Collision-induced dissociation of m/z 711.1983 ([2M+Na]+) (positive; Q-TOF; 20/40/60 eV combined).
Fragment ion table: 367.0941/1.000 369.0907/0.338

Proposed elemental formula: C17H17ClN4O2.
